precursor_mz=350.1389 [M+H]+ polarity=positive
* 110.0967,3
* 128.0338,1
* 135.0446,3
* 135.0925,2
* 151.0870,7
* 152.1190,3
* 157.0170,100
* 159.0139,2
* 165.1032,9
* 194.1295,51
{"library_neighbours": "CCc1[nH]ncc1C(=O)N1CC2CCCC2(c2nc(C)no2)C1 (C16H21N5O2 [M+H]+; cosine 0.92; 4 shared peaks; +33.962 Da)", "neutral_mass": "349.1306", "candidate_formulas": "C13H20F5NO4 (+1.1 ppm), C16H20ClN5O2 (+3.1 ppm), C12H22F3NO7 (-9.2 ppm); 73 CHNOPSFCl formulas within 10 ppm", "formula": "C16H20ClN5O2", "fragments": "194.1295 C10H16N3O+, 157.0170 C6H6ClN2O+, 151.0870 C8H11N2O+, 110.0967 C7H12N+", "smiles": "CCc1n[nH]c(C(=O)N2CC3CCCC3(c3nnc(C)o3)C2)c1Cl", "instrument": "Bruker timsTOF Pro 2", "collision_energy": "40 eV", "ccs": "181.7"}
